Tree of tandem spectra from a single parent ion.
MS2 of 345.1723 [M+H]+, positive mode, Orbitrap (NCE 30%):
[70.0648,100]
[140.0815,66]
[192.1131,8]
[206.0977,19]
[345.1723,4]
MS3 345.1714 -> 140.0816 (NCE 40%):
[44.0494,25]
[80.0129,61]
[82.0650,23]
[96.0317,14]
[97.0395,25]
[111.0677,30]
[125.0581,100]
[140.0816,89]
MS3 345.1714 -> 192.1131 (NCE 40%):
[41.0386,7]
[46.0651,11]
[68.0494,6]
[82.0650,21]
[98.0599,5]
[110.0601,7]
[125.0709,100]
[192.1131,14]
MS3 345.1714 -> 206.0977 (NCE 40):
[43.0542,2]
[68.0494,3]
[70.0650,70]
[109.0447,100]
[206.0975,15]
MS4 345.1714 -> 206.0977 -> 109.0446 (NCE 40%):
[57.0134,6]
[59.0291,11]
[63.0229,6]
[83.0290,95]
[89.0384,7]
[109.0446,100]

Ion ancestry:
C18H22FN4O2+ -(C12H12FNO)-> C6H10N3O+
C18H22FN4O2+ -(C8H8FNO)-> C10H14N3O+
C18H22FN4O2+ -(C6H9N3O)-> C12H13FNO+ -(C5H7NO)-> C7H6F+
Question: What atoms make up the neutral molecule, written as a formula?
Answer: C18H21FN4O2
Question: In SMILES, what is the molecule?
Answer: CN(C)c1ccc(OC2CCN(C(=O)Cc3ccc(F)cc3)C2)nn1
